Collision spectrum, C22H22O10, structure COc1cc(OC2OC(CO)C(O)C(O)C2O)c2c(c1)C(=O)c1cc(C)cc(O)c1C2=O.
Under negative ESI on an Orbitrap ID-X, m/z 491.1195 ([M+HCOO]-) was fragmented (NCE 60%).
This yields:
240.043, 68%
268.038, 8%
281.045, 5%
283.061, 100%
292.038, 6%
